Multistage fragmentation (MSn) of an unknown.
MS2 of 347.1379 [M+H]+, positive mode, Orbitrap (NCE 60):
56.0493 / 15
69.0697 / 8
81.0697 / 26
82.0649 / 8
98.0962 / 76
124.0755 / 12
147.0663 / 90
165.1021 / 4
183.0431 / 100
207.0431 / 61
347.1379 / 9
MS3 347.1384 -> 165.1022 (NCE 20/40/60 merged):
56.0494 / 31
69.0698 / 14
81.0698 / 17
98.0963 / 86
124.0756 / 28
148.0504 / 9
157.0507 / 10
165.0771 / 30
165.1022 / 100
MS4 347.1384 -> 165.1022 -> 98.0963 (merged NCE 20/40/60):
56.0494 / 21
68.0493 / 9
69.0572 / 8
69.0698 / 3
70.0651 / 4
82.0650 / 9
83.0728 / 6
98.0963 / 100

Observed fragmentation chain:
C16H20ClN6O+ -(C7H7ClN4)-> C9H13N2O+ -(C3HNO)-> C6H12N+
Question: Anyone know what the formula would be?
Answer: C16H19ClN6O
Question: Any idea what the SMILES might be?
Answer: CC1CCN(C(=O)CC#N)CC1N(C)c1nc(Cl)nc2[nH]ccc12
